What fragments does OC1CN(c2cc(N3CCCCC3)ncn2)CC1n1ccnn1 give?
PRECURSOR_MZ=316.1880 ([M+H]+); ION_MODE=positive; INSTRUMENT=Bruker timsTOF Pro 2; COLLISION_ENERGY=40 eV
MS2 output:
LOW: m/z 135.092, 146.072, 176.119, 180.114, 219.161
MID: m/z 191.130, 203.130, 229.145, 247.156
HIGH: m/z 231.161
